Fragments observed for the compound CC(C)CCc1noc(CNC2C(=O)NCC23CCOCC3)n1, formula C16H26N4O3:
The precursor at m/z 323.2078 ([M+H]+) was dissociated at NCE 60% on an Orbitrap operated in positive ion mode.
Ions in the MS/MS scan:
>30% | 108.0804,126.0909
5-30% | 69.0695,79.0539,82.0647,96.0804,111.0675,113.1069,183.1126
<5% | 81.0332,109.0644,155.1173
